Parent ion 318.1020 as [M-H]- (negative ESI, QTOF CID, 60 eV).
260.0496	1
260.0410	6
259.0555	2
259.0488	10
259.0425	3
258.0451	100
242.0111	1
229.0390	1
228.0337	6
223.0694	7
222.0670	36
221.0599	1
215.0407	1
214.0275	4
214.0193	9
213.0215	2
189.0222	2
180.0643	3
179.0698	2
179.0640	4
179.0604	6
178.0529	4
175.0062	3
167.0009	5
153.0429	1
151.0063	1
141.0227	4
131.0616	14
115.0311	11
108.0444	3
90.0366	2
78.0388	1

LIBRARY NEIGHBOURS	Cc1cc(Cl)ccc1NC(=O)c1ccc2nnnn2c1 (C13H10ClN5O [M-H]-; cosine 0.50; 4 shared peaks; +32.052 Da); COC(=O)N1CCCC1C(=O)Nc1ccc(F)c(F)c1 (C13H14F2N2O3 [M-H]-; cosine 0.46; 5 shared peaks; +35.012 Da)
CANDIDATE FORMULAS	C16H18ClN3O2 (+1.6 ppm), C8H22ClN5O4S (+3.7 ppm), C9H17N7O4S (+9.4 ppm); 54 CHNOPSFCl formulas within 10 ppm
FORMULA	C16H18ClN3O2
FRAGMENTS	258.0451 C13H9ClN3O-, 228.0337 C12H7ClN3-, 222.0670 C13H8N3O-, 214.0193 C11H5ClN3-, 179.0604 C12H7N2-, 178.0529 C12H6N2-, 167.0009 C7H4ClN2O-, 131.0616 C8H7N2-
SMILES	Cc1ccc(C(=O)Nc2cccc(Cl)c2NC(C)C)c(=O)[nH]1
